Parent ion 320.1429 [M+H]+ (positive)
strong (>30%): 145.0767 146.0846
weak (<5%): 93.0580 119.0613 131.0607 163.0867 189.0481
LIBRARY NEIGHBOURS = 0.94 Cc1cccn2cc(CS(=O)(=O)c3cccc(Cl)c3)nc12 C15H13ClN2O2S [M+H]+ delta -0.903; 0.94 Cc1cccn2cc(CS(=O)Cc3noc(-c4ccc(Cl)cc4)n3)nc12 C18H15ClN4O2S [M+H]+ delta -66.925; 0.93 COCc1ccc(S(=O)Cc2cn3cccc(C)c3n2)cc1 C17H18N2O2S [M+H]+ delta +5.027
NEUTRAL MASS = 319.1354
FORMULA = C16H21N3O2S
SMILES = CCN(C(=O)CS(=O)Cc1cn2c(C)cccc2n1)C1CC1
INSTRUMENT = Bruker timsTOF Pro 2
COLLISION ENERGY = 40 eV
CCS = 173.0
